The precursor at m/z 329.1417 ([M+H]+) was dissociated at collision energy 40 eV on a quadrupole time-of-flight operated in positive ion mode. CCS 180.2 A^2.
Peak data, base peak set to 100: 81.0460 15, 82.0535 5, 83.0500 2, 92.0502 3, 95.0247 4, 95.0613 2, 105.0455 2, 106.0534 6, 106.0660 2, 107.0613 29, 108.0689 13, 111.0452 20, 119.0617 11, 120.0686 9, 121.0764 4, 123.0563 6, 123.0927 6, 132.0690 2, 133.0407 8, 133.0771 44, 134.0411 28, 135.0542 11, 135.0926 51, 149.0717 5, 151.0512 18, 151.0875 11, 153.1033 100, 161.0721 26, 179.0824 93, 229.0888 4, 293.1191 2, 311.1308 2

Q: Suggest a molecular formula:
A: C17H17FN4O2
Q: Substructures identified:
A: amide, nitrile, benzene ring, imidazole, aryl fluoride
Q: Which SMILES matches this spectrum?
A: c1cc(CNC(=O)C2CCCOC2c2ncc[nH]2)cc(F)c1C#N
